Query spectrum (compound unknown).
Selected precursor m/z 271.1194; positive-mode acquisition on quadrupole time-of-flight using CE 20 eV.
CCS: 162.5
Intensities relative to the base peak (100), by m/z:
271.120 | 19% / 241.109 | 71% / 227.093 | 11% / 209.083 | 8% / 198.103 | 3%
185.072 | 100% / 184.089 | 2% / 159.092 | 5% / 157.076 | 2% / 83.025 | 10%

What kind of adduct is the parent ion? [M+H]+. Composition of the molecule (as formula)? C14H14N4O2. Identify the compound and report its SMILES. COCc1noc(-c2cc(C)n(-c3ccccc3)n2)n1.
